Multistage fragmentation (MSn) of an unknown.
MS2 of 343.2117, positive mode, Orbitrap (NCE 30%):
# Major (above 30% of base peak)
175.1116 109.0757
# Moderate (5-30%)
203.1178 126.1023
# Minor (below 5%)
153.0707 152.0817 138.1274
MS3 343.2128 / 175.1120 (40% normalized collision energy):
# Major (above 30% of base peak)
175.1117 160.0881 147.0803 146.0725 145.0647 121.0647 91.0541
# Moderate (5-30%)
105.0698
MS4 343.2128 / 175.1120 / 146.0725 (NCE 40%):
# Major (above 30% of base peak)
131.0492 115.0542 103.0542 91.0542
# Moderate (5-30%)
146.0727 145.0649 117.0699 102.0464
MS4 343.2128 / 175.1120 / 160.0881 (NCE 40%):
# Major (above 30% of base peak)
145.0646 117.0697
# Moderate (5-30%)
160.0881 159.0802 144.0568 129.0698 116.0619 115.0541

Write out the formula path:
C19H27N4O2+, minus C7H12N4O gives C12H15O+, minus C2H5 gives C10H10O+
C19H27N4O2+, minus C7H12N4O gives C12H15O+, minus CH3 gives C11H12O+
1. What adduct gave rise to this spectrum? [M+H]+
2. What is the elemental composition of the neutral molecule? C19H26N4O2
3. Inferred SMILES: COc1cccc2c1CCCC(NC(=O)NCCc1cnn(C)c1)C2
4. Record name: 1-{1-methoxy-6,7,8,9-tetrahydro-5H-benzo[7]annulen-6-yl}-3-[2-(1-methyl-1H-pyrazol-4-yl)ethyl]urea
